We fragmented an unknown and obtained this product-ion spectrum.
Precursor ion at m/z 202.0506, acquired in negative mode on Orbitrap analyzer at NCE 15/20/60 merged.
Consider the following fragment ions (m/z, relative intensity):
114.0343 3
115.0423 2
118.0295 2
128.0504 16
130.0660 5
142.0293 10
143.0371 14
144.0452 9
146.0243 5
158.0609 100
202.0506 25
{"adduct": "[M-H]-", "formula": "C11H9NO3", "smiles": "COc1ccc2nccc(C(=O)O)c2c1", "name": "Quininic acid"}
